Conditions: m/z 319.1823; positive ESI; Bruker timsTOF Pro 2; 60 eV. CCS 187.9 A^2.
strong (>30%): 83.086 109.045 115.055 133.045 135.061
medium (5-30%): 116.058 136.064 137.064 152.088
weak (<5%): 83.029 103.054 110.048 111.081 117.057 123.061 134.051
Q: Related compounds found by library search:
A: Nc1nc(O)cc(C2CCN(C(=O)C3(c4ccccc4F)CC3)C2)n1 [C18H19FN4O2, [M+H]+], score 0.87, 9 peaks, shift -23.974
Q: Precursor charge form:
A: [M+H]+
Q: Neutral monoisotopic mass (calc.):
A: 318.1744
Q: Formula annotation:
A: C18H23FN2O2
Q: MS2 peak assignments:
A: 135.061 C9H8F+; 115.055 C9H7+; 109.045 C7H6F+
Q: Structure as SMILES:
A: O=C(CC1CCCC1)NCC(=O)NC1CC1c1ccc(F)cc1
